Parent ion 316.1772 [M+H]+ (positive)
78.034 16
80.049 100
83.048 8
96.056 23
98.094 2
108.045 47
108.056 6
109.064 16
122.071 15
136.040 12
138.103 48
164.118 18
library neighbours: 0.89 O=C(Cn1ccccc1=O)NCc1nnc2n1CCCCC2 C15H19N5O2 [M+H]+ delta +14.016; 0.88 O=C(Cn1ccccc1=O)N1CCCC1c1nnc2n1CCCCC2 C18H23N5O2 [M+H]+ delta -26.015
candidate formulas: C16H21N5O2 (+1.3 ppm), C10H23F2N5O4 (-6.0 ppm), C10H26ClN5O4 (+8.2 ppm), C9H26N5O5P (+8.8 ppm); 24 CHNOPSFCl formulas within 10 ppm
formula: C16H21N5O2
fragments: 138.103 C7H12N3+; 108.045 C6H6NO+; 80.049 C5H6N+
groups: amide; pyridine
smiles: c1cccc(=O)n1CC(=O)NC(C)c1nnc2n1CCCCC2
instrument: Bruker timsTOF Pro 2
collision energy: 60 eV
ccs: 170.7
